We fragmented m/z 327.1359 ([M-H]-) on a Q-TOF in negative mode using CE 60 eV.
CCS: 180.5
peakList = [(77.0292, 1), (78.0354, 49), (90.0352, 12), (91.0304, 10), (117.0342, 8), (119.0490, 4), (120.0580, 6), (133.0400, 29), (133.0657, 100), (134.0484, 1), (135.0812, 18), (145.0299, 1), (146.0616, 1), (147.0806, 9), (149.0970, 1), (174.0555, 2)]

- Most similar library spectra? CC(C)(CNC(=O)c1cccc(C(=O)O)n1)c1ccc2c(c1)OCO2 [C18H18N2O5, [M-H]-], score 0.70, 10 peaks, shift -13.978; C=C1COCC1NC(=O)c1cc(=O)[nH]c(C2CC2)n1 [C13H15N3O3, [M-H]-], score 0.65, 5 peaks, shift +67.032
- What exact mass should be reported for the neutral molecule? 328.1423
- Formulas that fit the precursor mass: C10H22ClFN6O3 (+1.8 ppm), C16H25O5P (-2.4 ppm), C18H20N2O4 (+2.6 ppm), C11H17FN8O3 (+7.3 ppm); 51 CHNOPSFCl formulas within 10 ppm
- Which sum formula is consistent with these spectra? C18H20N2O4
- Determine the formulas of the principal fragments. 135.0812 C9H11O-; 133.0657 C9H9O-; 133.0400 C7H5N2O-; 90.0352 C6H4N-; 78.0354 C5H4N-
- Structure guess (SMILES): COc1cccc(C(C)(C)CNC(=O)c2cccc(C(=O)O)n2)c1
